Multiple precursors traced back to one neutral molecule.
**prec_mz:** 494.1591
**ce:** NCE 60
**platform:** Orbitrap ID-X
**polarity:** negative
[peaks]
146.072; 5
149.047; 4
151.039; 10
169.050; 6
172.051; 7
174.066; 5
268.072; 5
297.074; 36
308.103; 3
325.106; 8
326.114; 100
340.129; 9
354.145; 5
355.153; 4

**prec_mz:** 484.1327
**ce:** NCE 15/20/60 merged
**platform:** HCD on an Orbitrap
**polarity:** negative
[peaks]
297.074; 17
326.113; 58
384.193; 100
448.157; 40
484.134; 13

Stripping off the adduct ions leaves 449.1609 from 494.1591 as [M+HCOO]-; 449.1633 from 484.1327 as [M+Cl]-.
{"formula": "C21H27N3O6S", "fragments": "from the [M+HCOO]- precursor, 354.145 C19H20N3O4-; 174.066 C9H8N3O-; 146.072 C8H8N3-", "smiles": "CCOc1cc(C(=O)Nc2ccc3c(c2)N(C)S(=O)(=O)N3C)cc(OCC)c1OCC"}
